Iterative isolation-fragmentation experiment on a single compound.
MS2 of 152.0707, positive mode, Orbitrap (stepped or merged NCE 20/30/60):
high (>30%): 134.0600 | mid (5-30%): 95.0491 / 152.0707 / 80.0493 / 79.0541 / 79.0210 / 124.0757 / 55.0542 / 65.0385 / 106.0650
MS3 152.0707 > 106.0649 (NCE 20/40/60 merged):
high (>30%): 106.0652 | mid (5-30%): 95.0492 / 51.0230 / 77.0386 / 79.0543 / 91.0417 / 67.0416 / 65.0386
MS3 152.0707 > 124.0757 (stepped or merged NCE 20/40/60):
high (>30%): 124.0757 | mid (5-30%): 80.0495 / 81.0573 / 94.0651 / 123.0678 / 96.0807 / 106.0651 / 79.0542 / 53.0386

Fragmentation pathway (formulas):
C8H10NO2+ -(CH2O2)-> C7H8N+
C8H10NO2+ -(CO)-> C7H10NO+
adduct: [M+H-H2O]+
formula: C8H11NO3
np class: Alkaloids > Nicotinic acid alkaloids
smiles: OCc1cnc(C)c(O)c1CO
name: pyridoxine
